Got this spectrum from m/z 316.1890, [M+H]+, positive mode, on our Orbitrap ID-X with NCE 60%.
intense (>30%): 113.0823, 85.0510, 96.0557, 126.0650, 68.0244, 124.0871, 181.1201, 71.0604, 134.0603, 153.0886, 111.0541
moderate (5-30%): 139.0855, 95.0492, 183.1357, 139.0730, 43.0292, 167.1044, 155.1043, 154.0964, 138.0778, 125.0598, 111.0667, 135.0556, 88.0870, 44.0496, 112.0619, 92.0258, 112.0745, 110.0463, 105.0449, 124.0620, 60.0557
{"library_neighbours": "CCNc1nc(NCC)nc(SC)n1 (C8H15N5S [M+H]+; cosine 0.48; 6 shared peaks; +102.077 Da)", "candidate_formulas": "C12H22FN7O2 (-0.6 ppm), C13H26N5O2P (-2.2 ppm), C17H24F3NO (+2.3 ppm), C15H21N7O (+3.1 ppm), C17H27F2NS (-4.8 ppm); 10 CHNOPSFCl formulas within 5 ppm", "formula": "C15H21N7O", "fragments": "181.1201 C7H13N6+; 153.0886 C5H9N6+; 134.0603 C8H8NO+", "smiles": "CCNc1nc(NCC)nc(NN=Cc2ccc(OC)cc2)n1"}
